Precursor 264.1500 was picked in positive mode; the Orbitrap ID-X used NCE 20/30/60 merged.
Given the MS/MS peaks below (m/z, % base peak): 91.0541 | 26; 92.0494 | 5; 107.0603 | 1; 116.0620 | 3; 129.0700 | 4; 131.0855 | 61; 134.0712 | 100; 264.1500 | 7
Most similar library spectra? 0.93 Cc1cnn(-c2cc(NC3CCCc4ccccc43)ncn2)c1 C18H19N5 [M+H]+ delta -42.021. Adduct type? [M+H]+. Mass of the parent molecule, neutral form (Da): 263.1422. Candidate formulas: C17H17N3 (+1.8 ppm), C14H18FN3O (-2.5 ppm), C7H15F2N9 (+3.3 ppm), C9H21N5O2S (+4.3 ppm); 5 CHNOPSFCl formulas within 5 ppm. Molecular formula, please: C17H17N3. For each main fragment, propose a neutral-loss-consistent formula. 134.0712 C7H8N3+, 131.0855 C10H11+, 129.0700 C10H9+, 116.0620 C9H8+, 91.0541 C7H7+. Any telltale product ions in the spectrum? 91.0541 = benzyl/tropylium. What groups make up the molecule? benzene ring; imidazole. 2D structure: c1ccc2c(c1)CCCC2Nc1nc2ccccc2[nH]1.
